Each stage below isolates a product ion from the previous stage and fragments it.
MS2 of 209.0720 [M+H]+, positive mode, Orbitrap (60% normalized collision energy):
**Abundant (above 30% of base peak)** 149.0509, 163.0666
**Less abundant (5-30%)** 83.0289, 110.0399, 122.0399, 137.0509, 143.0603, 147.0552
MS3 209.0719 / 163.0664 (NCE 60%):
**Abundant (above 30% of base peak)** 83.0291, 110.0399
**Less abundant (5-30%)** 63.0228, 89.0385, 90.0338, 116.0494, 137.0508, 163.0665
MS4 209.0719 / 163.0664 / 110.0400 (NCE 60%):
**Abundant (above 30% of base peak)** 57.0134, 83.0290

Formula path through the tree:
C10H10FN2O2+, minus CH2O2 gives C9H8FN2+, minus C3H3N gives C6H5FN+
Q: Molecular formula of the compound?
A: C10H9FN2O2
Q: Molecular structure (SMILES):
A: O=C(O)CCc1nc2c(F)cccc2[nH]1
